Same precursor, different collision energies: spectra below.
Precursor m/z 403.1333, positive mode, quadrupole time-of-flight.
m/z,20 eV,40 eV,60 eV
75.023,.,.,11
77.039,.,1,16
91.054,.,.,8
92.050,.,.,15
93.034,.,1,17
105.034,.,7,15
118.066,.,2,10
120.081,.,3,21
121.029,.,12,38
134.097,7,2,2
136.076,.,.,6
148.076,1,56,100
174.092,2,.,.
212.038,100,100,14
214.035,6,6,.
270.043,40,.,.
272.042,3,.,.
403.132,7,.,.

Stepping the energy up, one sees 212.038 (C9H10NO3S+) lose its lead to 148.076 (C9H10NO+).
ADDUCT	[M+H]+
FRAGMENTS	270.043 C11H12NO5S+, 212.038 C9H10NO3S+, 148.076 C9H10NO+, 121.029 C7H5O2+, 120.081 C8H10N+, 118.066 C8H8N+, 105.034 C7H5O+, 93.034 C6H5O+
FORMULA	C20H22N2O5S
SMILES	CCNS(=O)(=O)c1ccc(C(=O)OCC(=O)N2CCCc3ccccc32)cc1
